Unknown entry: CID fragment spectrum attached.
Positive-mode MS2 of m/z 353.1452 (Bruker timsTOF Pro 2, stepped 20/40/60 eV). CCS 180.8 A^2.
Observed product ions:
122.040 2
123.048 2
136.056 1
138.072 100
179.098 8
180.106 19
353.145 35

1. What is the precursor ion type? [M+H]+
2. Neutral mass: 352.1369
3. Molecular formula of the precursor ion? C16H22FN4O2S+
4. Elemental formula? C16H21FN4O2S
5. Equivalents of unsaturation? 8
6. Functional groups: aniline nitrogen, sulfonamide, benzene ring, piperazine, imidazole, aryl fluoride
7. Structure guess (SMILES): CCCn1cnc(S(=O)(=O)N2CCN(c3ccc(F)cc3)CC2)c1
8. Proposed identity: 1-(4-fluorophenyl)-4-[(1-propyl-1H-imidazol-4-yl)sulfonyl]piperazine
